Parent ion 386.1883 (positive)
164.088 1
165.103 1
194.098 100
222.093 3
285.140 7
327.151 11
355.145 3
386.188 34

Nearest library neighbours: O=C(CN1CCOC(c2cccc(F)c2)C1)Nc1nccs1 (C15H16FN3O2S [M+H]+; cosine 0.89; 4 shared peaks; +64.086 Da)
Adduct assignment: [M+H]+
Exact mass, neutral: 385.1802
Which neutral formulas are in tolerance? C22H28NO3P (+0.9 ppm), C21H24FN3O3 (+2.2 ppm), C18H28FN3O3S (-6.5 ppm); 74 CHNOPSFCl formulas within 10 ppm
What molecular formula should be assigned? C21H24FN3O3
Fragmentation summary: 327.151 C19H20FN2O2+, 285.140 C17H18FN2O+, 194.098 C11H13FNO+
Rings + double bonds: 11
Which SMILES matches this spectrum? CNC(=O)C(NC(=O)CN1CCOC(c2cccc(F)c2)C1)c1ccccc1
What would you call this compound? 2-{2-[2-(3-fluorophenyl)morpholin-4-yl]acetamido}-N-methyl-2-phenylacetamide
Instrument: Bruker timsTOF Pro 2
Collision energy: 20 eV
Collision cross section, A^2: 199.9
